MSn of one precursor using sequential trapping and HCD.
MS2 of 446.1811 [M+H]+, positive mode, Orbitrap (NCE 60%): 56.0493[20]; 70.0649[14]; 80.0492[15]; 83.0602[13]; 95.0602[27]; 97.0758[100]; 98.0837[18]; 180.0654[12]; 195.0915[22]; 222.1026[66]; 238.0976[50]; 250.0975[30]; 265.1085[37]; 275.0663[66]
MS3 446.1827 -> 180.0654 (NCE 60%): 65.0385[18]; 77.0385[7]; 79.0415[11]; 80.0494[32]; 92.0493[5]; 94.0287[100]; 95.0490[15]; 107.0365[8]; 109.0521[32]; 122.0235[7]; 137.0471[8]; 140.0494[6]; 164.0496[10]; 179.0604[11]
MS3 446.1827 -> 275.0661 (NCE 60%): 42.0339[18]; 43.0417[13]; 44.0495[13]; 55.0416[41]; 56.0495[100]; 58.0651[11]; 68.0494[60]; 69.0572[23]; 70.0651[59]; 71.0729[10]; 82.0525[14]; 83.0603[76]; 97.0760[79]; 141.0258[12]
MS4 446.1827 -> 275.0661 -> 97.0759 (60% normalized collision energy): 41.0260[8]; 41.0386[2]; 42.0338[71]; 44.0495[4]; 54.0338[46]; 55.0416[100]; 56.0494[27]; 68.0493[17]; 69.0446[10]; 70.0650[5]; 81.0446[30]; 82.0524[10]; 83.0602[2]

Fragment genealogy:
C24H24N5O4+ -(C15H14N4O)-> C9H10NO3+
formula	C24H23N5O4
smiles	COc1cc(NC(=O)N2CCc3c(nc4cc(-c5ccccc5)[nH]n4c3=O)C2)cc(OC)c1
